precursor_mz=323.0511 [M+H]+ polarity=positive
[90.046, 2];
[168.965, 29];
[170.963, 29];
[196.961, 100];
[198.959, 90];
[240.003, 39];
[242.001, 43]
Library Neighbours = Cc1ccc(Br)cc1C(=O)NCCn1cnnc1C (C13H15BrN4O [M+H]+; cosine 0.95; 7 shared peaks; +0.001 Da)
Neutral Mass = 322.0429
Formula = C13H15BrN4O
Fragments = 240.003 C10H11BrNO+; 196.961 C8H6BrO+; 168.965 C7H6Br+
Groups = amide; benzene ring; aryl bromide
Smiles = C(CNC(=O)c1cc(C)cc(Br)c1)n1cnnc1C
Instrument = Bruker timsTOF Pro 2
Collision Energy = 40 eV
Ccs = 170.4
